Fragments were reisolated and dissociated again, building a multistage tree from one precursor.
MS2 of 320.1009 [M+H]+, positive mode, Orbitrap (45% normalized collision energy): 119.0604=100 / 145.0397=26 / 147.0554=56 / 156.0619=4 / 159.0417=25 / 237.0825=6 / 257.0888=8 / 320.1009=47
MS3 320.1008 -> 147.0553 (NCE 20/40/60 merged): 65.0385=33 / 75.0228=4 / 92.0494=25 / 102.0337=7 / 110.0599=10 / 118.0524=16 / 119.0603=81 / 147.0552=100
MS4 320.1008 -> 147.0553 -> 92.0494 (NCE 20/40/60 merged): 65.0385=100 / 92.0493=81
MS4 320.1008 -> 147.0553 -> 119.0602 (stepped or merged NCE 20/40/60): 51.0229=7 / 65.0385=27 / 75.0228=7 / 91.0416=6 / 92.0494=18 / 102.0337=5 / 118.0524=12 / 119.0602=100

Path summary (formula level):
C16H13F3N3O+ -(C8H6F3N)-> C8H7N2O+ -(C2HNO)-> C6H6N+
C16H13F3N3O+ -(C8H6F3N)-> C8H7N2O+ -(CO)-> C7H7N2+
formula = C16H12F3N3O
smiles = C(F)(F)(F)c1cccc(CNC(=O)c2c[nH]c3ncccc23)c1
name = N-{[3-(TRIFLUOROMETHYL)PHENYL]METHYL}-1H-PYRROLO[2,3-B]PYRIDINE-3-CARBOXAMIDE
